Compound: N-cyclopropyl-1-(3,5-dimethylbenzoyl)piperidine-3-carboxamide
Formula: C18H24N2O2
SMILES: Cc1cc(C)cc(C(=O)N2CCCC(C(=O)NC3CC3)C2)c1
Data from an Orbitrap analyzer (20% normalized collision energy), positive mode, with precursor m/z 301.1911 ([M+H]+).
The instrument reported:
133.0648  97 (C9H9O+)
151.1229  36 (C9H15N2+)
216.1387  6 (C14H18NO+)
244.1332  100 (C15H18NO2+)
283.1806  4 (C18H23N2O+)
301.1912  77 (C18H25N2O2+)
